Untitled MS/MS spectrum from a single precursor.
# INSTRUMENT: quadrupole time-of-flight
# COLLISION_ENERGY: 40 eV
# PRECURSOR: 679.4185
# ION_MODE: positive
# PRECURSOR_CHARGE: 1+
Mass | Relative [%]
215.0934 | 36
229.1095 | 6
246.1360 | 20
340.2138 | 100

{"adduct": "[2M+H]+", "formula": "C19H25N5O", "name": "4-methyl-1-(1-phenyl-1H-1,2,4-triazole-3-carbonyl)-1,4-diazaspiro[5.5]undecane", "smiles": "CN1CCN(C(=O)c2ncn(-c3ccccc3)n2)C2(CCCCC2)C1"}
